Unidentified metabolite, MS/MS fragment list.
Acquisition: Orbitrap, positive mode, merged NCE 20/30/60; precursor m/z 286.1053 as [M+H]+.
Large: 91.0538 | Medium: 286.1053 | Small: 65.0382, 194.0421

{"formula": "C14H14F3NO2", "groups": "carboxylic acid, tertiary amine, benzene ring, piperidine, pyrrolidine, trifluoromethyl", "smiles": "O=C(O)C12CN(Cc3ccccc3)CC1(C(F)(F)F)C2"}
